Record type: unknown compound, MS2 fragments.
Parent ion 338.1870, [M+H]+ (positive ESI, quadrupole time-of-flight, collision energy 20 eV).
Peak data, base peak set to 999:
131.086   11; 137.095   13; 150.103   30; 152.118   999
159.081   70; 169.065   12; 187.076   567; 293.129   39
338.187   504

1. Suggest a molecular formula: C20H23N3O2
2. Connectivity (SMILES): CN(C)c1ncccc1N(C)C(=O)C1CC12CCOc1ccccc12
